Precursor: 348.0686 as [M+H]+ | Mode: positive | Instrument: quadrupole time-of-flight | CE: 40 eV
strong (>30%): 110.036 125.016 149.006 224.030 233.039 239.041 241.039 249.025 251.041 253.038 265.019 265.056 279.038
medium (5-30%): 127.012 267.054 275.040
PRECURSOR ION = C15H15ClN5OS+
DIAGNOSTIC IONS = 125.016 = chlorobenzyl
FORMULA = C15H14ClN5OS
RDBE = 11
GROUPS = amide; benzene ring; thiazole; aryl chloride
SMILES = Cc1n[nH]nc1C(=O)Nc1nc(C)c(Cc2ccccc2Cl)s1
